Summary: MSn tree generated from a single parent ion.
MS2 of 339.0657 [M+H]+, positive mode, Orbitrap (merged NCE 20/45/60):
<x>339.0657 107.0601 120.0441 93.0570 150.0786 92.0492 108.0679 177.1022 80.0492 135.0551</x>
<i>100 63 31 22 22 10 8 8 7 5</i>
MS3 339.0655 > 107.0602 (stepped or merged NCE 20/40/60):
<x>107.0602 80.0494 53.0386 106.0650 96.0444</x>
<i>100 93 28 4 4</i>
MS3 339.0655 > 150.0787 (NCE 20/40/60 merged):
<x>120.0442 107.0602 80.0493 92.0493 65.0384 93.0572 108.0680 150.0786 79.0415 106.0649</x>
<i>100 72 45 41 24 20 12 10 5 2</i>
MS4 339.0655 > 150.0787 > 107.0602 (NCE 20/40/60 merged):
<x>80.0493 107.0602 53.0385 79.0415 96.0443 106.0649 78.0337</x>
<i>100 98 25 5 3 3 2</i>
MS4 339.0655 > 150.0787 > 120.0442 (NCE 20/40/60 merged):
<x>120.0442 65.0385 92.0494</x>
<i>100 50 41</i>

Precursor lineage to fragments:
C16H17Cl2N2O2+ -(C10H10Cl2O2)-> C6H7N2+
C16H17Cl2N2O2+ -(C8H7Cl2O)-> C8H10N2O+ -(C2H3O)-> C6H7N2+
C16H17Cl2N2O2+ -(C8H7Cl2O)-> C8H10N2O+ -(CH4N)-> C7H6NO+
FORMULA	C16H16Cl2N2O2
SMILES	c1cc(CNC(=O)CCCOc2ccc(Cl)cc2Cl)ccn1
NAME	4-(2,4-dichlorophenoxy)-N-(pyridin-4-ylmethyl)butanamide
